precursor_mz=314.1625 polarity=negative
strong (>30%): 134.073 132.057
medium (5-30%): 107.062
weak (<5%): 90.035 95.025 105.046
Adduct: [M-H]-
Candidate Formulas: C16H21N5O2 (+0.8 ppm), C16H29NOS2 (+2.3 ppm), C13H22FN5O3 (-2.8 ppm), C14H26N3O3P (-4.4 ppm); 24 CHNOPSFCl formulas within 10 ppm
Formula: C16H21N5O2
Smiles: c1nc2c(c(NCC3CC(c4nc(C)no4)CC3O)n1)CCC2
Instrument: Bruker timsTOF Pro 2
Collision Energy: 60 eV
Ccs: 182.5
